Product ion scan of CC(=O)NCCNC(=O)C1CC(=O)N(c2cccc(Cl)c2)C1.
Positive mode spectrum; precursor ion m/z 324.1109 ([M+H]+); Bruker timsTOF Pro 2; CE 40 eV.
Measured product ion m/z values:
mz,intensity
85.076,4
86.060,27
98.060,8
125.071,7
126.055,56
140.027,100
143.082,9
194.037,5
